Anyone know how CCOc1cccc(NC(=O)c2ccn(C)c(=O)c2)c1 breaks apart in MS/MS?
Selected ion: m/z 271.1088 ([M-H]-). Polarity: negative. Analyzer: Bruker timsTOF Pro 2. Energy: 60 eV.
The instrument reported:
MID (5-30%):
80.0500 [C5H6N-] 94.0294 [C5H4NO-] 108.0460 [C6H6NO-] 198.0439 [C11H6N2O2-] 241.0662
HIGH (>30%):
91.0183 [C6H3O-] 134.0255 [C7H4NO2-]
Ion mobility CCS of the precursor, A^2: 170.8
